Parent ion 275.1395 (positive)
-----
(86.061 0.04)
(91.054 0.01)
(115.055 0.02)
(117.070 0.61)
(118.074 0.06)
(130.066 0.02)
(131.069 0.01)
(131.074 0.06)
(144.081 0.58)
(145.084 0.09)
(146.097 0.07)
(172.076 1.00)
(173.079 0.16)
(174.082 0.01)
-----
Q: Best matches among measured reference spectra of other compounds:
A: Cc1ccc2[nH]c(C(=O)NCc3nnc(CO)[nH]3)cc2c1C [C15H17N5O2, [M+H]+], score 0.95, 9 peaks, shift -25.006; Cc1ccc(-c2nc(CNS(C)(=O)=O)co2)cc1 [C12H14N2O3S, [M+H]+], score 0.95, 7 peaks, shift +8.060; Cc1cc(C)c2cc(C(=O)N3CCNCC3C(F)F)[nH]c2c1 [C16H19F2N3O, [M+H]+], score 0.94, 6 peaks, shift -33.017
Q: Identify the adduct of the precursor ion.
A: [M+H]+
Q: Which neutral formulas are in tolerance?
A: C15H18N2O3 (+1.8 ppm), C12H19FN2O4 (-2.4 ppm), C13H15FN6 (-7.3 ppm); 18 CHNOPSFCl formulas within 10 ppm
Q: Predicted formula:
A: C15H18N2O3
Q: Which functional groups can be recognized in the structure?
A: carboxylic acid, amide, benzene ring, indole
Q: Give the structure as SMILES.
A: Cc1ccc2[nH]c(C(=O)NCCCC(=O)O)cc2c1C
Q: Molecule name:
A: 4-[(4,5-dimethyl-1H-indol-2-yl)formamido]butanoic acid
Q: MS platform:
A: Bruker timsTOF Pro 2
Q: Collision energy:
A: 40 eV
Q: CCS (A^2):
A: 167.1
